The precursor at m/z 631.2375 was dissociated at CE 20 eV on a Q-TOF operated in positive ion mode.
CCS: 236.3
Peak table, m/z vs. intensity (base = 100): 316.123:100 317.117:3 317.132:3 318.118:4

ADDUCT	[2M+H]+
FORMULA	C15H17N5OS
FRAGMENTS	316.123 C15H18N5OS+
